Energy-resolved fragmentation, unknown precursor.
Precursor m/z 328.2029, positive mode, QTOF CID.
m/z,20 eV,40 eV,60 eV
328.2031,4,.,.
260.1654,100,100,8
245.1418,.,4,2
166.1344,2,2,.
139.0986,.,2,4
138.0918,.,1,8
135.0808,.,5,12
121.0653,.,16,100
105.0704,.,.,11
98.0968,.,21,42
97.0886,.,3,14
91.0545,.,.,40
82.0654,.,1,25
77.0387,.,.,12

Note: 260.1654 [C16H22NO2+] is the top peak at low CE, replaced by 121.0653 [C8H9O+] once the energy is high.
Q: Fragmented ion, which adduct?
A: [M+H]+
Q: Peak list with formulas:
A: 260.1654 C16H22NO2+; 135.0808 C9H11O+; 121.0653 C8H9O+; 105.0704 C8H9+; 98.0968 C6H12N+; 97.0886 C6H11N+; 91.0545 C7H7+; 82.0654 C5H8N+
Q: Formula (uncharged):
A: C19H25N3O2
Q: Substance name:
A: 3-(3-methoxyphenyl)-1-{2-[(1H-pyrazol-1-yl)methyl]piperidin-1-yl}propan-1-one
Q: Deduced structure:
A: COc1cccc(CCC(=O)N2CCCCC2Cn2cccn2)c1
